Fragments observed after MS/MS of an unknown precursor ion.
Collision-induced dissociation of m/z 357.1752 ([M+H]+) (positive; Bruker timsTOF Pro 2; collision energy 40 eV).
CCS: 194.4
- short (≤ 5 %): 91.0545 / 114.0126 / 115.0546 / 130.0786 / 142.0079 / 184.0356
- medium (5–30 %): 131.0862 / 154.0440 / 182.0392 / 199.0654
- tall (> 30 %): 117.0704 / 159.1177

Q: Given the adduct [M+H]+, what is the neutral mass? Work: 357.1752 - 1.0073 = 356.1679 Da.
Of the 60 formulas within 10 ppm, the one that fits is C19H24N4OS (+2.4 ppm, RDBE 10).
Fragments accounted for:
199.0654 C7H11N4OS+, loss of C12H14
182.0392 C7H8N3OS+, loss of C12H17N
159.1177 C12H15+, loss of C7H10N4OS
154.0440 C6H8N3S+, loss of C13H17NO
131.0862 C10H11+, loss of C9H14N4OS
117.0704 C9H9+, loss of C10H16N4OS
114.0126 C3H4N3S+, loss of C16H21NO
Bond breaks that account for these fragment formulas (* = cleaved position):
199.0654 *NC(=O)CSc1nncn1C1CC1
182.0392 *C(=O)CSc1nncn1C1CC1
159.1177 *C(C)c1ccc2c(c1)CCCC2
154.0440 *CSc1nncn1C1CC1
Record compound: 2-[(4-cyclopropyl-4H-1,2,4-triazol-3-yl)sulfanyl]-N-[1-(5,6,7,8-tetrahydronaphthalen-2-yl)ethyl]acetamide [C19H24N4OS] c1cc(C(C)NC(=O)CSc2nncn2C2CC2)cc2c1CCCC2
